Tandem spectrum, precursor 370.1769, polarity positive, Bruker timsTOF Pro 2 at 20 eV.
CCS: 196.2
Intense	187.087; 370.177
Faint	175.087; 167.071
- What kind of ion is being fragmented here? [M+H]+
- Mass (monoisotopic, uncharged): 369.1689
- Formulas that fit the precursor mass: C20H23N3O4 (+2.1 ppm), C14H24N7O3P (+4.9 ppm), C20H24ClN5 (-6.5 ppm); 66 CHNOPSFCl formulas within 10 ppm
- State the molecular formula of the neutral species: C20H23N3O4
- Enter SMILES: COc1ccc(-n2ccc(CNC(=O)C34CCC(C(=O)O)(CC3)C4)n2)cc1
